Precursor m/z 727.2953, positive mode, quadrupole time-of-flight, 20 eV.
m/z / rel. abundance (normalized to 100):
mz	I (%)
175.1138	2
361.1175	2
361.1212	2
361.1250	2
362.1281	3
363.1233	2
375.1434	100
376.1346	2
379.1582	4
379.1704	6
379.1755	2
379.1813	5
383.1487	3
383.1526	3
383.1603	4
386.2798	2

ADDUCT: [2M+Na]+
FORMULA: C19H20N4O3
PRECURSOR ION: C38H40N8NaO6+
SMILES: COc1ccc(C2(NC(=O)c3cnc4[nH]c(=O)[nH]c4c3)CCCC2)cc1
